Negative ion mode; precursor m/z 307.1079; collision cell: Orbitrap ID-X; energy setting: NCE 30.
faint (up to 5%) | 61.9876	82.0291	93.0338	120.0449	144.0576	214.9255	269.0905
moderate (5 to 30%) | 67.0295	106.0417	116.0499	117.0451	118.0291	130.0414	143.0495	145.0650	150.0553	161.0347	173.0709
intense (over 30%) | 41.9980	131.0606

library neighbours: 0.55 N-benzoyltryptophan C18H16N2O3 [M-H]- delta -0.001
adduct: [M-H]-
neutral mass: 308.1161
formula: C18H16N2O3
fragments: 131.0606 C8H7N2-; 118.0291 C7H4NO-; 41.9980 CNO-
groups: amide; alcohol; benzene ring; alkyne
smiles: C#CCOc1ccccc1C=NNC(=O)C(O)c1ccccc1
